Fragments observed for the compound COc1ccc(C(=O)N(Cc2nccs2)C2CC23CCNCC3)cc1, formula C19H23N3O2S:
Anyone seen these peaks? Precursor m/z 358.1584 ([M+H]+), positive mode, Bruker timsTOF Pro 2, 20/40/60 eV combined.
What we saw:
77.040/0.09
92.027/0.04
107.050/0.09
135.045/1.00
249.070/0.02
358.159/0.61
